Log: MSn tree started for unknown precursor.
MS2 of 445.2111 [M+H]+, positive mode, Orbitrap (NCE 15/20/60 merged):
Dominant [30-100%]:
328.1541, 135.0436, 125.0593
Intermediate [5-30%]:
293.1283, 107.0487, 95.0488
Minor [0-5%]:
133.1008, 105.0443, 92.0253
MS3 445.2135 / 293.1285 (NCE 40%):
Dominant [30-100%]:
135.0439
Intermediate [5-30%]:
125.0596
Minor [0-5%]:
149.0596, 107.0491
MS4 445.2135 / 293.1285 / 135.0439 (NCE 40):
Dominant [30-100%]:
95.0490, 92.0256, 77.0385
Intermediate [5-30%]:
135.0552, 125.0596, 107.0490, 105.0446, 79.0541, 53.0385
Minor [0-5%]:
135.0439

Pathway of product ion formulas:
C27H29N2O4+, minus C9H12O2 gives C18H17N2O2+, minus C10H10N2 gives C8H7O2+
Formula	C27H28N2O4
Smiles	CCOc1ccc(C(CNC(=O)c2cccc(OC)c2)c2c[nH]c3ccccc23)cc1OC
